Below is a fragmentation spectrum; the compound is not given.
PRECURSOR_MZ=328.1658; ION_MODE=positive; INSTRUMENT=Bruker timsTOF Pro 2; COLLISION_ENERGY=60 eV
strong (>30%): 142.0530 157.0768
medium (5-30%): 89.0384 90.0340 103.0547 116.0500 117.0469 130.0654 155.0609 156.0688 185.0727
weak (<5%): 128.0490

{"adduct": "[M+H]+", "formula": "C18H21N3O3", "name": "methyl 1-(2,3-dimethylquinoxaline-6-carbonyl)piperidine-4-carboxylate", "smiles": "C1CN(C(=O)c2ccc3nc(C)c(C)nc3c2)CCC1C(=O)OC"}
